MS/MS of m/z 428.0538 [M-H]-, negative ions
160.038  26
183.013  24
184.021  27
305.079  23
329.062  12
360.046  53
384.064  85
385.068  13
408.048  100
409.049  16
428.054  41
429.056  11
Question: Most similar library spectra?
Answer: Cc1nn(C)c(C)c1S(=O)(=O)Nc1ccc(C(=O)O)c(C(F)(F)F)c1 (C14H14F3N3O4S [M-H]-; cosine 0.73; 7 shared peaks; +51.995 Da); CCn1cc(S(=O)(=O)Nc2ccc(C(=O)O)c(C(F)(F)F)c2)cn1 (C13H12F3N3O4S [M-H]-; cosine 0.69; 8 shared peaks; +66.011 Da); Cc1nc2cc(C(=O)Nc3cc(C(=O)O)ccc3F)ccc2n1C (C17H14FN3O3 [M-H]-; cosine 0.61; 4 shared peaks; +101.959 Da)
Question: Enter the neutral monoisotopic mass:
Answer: 429.0606
Question: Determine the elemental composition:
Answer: C17H14F3N3O5S
Question: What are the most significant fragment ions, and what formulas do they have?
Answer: 408.048 C17H12F2N3O5S-, 384.064 C16H13F3N3O3S-, 360.046 C16H11FN3O4S-
Question: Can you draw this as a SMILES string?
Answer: Cn1c(=O)n(C)c2cc(S(=O)(=O)Nc3ccc(C(=O)O)c(C(F)(F)F)c3)ccc21
Question: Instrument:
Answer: Bruker timsTOF Pro 2
Question: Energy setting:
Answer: 40 eV
Question: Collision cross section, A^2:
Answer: 193.6
